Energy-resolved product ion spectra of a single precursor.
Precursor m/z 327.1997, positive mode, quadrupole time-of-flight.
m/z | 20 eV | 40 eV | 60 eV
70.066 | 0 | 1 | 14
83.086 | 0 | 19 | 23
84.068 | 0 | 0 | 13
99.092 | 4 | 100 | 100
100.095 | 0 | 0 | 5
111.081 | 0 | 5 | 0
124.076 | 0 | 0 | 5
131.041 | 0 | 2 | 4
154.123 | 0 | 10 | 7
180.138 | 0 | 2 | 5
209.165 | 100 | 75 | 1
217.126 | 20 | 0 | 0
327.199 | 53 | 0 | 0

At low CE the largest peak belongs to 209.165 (C12H21N2O+); by high CE, 99.092 (C5H11N2+) is largest.
Q: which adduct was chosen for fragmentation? [M+H]+. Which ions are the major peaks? 217.126 C9H15F2N4+; 209.165 C12H21N2O+; 99.092 C5H11N2+; 84.068 C4H8N2+; 83.086 C6H11+; 70.066 C4H8N+. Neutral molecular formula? C16H24F2N4O. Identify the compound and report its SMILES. CC1(C)CC(C(=O)N2CCN(Cc3nccn3C(F)F)CC2)C1.
